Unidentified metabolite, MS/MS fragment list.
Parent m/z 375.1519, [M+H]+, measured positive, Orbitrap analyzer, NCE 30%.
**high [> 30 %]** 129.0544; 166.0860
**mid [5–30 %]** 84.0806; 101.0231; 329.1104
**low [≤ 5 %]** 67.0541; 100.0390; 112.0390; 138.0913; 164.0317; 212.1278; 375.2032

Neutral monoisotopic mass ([M+H]+): 375.1519 - 1.0073 = 374.1446 Da
Of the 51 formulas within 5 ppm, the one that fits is C17H21F3N2O4 (-1.9 ppm, RDBE 7).
Fragment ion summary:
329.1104 C15H16F3N2O3+, loss of ethanol (C2H6O)
166.0860 C9H12NO2+, loss of C8H10F3NO2
129.0544 C6H9O3+, loss of C11H13F3N2O
101.0231 C4H5O3+, loss of C13H17F3N2O
84.0806 C5H10N+, loss of C12H12F3NO4; tetrahydropyridinium (piperidine type)
Putative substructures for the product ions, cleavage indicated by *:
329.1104 *C(=O)CCC(=O)N1CCC(Oc2ccc(C(F)(F)F)cn2)CC1
166.0860 *C(=O)CCC(=O)N1CCC(*)CC1
129.0544 *C(=O)CCC(=O)OCC
101.0231 *OC(=O)CCC(*)=O
Verdict: CCOC(=O)CCC(=O)N1CCC(Oc2ccc(C(F)(F)F)cn2)CC1 (formula C17H21F3N2O4).
